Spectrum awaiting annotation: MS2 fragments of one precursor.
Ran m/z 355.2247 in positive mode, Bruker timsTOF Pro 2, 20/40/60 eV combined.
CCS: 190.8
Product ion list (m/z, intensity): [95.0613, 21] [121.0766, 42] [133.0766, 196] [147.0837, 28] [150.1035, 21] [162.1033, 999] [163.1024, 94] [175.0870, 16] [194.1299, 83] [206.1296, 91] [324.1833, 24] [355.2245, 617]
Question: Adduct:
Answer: [M+H]+
Question: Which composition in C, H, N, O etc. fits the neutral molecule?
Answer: C19H26N6O
Question: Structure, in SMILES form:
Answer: CN1C(=O)CCC(CNc2cc(C)nc(C3CC3)n2)C1c1cnn(C)c1
